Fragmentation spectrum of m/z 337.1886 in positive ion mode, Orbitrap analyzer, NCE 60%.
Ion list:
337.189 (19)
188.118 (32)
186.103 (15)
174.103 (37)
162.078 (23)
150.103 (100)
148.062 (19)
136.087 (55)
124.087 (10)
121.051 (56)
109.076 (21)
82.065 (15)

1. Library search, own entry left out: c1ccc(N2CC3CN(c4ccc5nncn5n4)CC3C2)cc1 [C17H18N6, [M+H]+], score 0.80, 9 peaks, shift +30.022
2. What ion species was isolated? [M+H]+
3. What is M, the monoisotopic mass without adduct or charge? 336.1811
4. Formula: C17H20N8
5. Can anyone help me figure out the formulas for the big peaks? 150.103 C8H12N3+; 136.087 C7H10N3+; 121.051 C5H5N4+
6. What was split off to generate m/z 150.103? C9H9N5
7. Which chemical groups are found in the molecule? pyrrolidine, pyrimidine
8. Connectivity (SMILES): Cc1cc(C)nc(N2CC3CN(c4ccc5nncn5n4)CC3C2)n1
